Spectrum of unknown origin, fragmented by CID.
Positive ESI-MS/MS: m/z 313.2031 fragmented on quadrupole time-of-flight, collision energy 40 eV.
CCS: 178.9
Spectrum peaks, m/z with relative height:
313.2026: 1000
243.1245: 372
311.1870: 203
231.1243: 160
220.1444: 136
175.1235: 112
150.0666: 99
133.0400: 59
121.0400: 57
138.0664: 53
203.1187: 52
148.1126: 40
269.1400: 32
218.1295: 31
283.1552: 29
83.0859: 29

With [M+H]+ as the ion type, we get M = 313.2031 - 1.0073 = 312.1958.
The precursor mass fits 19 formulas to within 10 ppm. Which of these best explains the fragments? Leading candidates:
C10H26ClFN8 +1.7 ppm, 88%
C18H24N4O +2.6 ppm, 100%
C8H22F2N10O +3.9 ppm, 82%
C18H32S2 +4.1 ppm, 56%
C13H24F4N4 +6.8 ppm, 66%
The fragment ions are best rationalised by C18H24N4O (delta +2.6 ppm, RDBE 9).
Reading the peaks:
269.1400 C15H17N4O+, loss of C3H8
243.1245 C13H15N4O+, loss of C5H10
231.1243 C12H15N4O+, loss of C6H10
220.1444 C12H18N3O+, loss of C6H7N
203.1187 C12H15N2O+, loss of C6H10N2
175.1235 C11H15N2+, loss of C7H10N2O
150.0666 C7H8N3O+, loss of C11H17N
133.0400 C7H5N2O+, loss of C11H20N2
121.0400 C6H5N2O+, loss of C12H20N2
Fragment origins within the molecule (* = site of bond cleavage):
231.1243 *N(*)c1cc(C(=O)NC2CCC(C#N)C2)ccn1
220.1444 *NC(=O)c1ccnc(N2CCCC(C)C2)c1
203.1187 *C(=O)c1ccnc(N2CCCC(C)C2)c1
175.1235 *c1ccnc(N2CCCC(C)C2)c1
This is rac-N-[(1R,3S)-3-cyanocyclopentyl]-2-(3-methylpiperidin-1-yl)pyridine-4-carboxamide (C18H24N4O): CC1CCCN(c2cc(C(=O)NC3CCC(C#N)C3)ccn2)C1
